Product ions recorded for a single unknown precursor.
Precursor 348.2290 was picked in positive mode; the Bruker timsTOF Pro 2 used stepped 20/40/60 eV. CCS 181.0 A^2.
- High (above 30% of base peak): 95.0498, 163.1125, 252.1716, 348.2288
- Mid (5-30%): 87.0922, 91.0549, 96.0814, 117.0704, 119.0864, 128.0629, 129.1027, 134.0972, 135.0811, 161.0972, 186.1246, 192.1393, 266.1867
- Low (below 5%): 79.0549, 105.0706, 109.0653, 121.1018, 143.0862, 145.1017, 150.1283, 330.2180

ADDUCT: [M+H]+
NEUTRAL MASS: 347.2209
PRECURSOR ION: C19H30N3O3+
FRAGMENTS: 252.1716 C13H22N3O2+, 163.1125 C11H15O+, 95.0498 C6H7O+
FORMULA: C19H29N3O3
RDBE: 7
GROUPS: amide; tertiary amine; piperazine; furan
SMILES: CC(=O)N1CCN(C(=O)CN2CCCCCC2c2ccc(C)o2)CC1
